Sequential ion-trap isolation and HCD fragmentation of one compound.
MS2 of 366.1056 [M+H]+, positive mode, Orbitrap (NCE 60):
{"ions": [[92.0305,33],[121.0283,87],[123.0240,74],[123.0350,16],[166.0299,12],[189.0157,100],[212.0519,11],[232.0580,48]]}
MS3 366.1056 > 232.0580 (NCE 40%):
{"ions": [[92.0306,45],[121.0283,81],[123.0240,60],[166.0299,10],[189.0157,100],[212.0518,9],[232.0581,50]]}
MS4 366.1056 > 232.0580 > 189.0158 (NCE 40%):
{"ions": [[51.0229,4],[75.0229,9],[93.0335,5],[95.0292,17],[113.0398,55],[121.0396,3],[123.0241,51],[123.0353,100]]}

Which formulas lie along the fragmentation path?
C17H15F3N3O3+ -(C7H6N2O)-> C10H9F3NO2+ -(C2H5N)-> C8H4F3O2+
Formula	C17H14F3N3O3
Smiles	O=C(NCCn1cc(-c2ccco2)cn1)c1ccccc1OC(F)(F)F
